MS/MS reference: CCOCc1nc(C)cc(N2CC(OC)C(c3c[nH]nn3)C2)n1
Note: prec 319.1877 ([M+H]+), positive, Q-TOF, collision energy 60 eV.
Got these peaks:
| m/z | rel. int. | ion |
|---|---|---|
| 80.049 | 65 | C5H6N+ |
| 93.045 | 35 | C5H5N2+ |
| 105.047 | 32 |  |
| 106.052 | 46 | C6H6N2+ |
| 107.060 | 100 | C6H7N2+ |
| 119.061 | 33 | C7H7N2+ |
| 132.065 | 29 |  |
| 148.087 | 36 | C8H10N3+ |
| 172.083 | 30 |  |
| 173.092 | 30 |  |
| 185.085 | 30 |  |
| 186.092 | 30 |  |
